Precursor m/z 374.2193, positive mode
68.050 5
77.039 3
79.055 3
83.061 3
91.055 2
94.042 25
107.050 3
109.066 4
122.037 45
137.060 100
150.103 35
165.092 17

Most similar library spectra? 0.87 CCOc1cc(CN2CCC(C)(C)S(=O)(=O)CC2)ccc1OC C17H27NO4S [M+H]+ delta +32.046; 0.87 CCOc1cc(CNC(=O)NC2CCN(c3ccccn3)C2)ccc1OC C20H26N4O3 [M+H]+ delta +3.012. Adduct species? [M+H]+. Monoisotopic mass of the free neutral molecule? 373.2114. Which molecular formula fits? C19H27N5O3. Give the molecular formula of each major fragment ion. 165.092 C10H13O2+; 150.103 C8H12N3+; 137.060 C8H9O2+. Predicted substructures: methoxy; urea; benzene ring. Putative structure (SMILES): CCOc1cc(CNC(=O)NC2CCCn3nc(CC)nc32)ccc1OC. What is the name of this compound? 1-[(3-ethoxy-4-methoxyphenyl)methyl]-3-{2-ethyl-5H,6H,7H,8H-[1,2,4]triazolo[1,5-a]pyridin-8-yl}urea. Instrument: Bruker timsTOF Pro 2. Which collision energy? 60 eV. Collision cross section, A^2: 190.2.
